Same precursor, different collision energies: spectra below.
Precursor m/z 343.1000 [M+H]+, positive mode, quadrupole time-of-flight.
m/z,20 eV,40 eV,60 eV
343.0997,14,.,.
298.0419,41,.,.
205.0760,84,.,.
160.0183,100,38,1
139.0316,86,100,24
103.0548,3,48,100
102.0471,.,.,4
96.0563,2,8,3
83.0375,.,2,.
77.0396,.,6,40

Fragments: 298.0419 C12H13ClN3O2S+; 139.0316 C8H8Cl+; 103.0548 C8H7+; 77.0396 C6H5+
Formula: C14H19ClN4O2S
Smiles: CC(c1ccccc1Cl)n1cc(CCS(=O)(=O)N(C)C)nn1
